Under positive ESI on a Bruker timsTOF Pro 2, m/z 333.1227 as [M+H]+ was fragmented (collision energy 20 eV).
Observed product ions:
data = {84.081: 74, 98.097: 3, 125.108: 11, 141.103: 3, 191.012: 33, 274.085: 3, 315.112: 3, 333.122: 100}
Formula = C15H16F4N2O2
Smiles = CN(C(=O)c1ccc(F)c(C(F)(F)F)c1)C1CCCCNC1=O
